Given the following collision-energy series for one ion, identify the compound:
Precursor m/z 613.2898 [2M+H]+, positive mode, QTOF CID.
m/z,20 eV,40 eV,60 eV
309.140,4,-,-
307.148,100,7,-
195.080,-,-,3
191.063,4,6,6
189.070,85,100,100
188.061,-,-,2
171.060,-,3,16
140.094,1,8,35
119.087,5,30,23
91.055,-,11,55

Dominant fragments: 171.060 C7H11N2OS+, 140.094 C7H12N2O+, 119.087 C9H11+, 91.055 C7H7+. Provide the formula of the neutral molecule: C16H22N2O2S. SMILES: CCC(c1ccccc1)S(=O)Cc1nnc(C(C)(C)C)o1.
